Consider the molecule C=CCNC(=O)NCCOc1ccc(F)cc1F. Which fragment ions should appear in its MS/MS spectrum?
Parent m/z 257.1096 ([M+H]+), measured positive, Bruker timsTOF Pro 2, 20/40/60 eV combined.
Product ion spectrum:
strong (>30%): 174.0732
medium (5-30%): 127.0871
weak (<5%): 101.0201 109.0448 157.0467 257.1091
